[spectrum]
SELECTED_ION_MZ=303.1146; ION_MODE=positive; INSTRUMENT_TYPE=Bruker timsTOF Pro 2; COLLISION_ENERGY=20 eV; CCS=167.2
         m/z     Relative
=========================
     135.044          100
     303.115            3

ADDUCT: [M+H]+
NEUTRAL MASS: 302.1067
FORMULA: C16H15FN2O3
FRAGMENTS: 135.044 C8H7O2+
SMILES: O=C(NCc1ccc(F)cc1)NCc1ccc2c(c1)OCO2
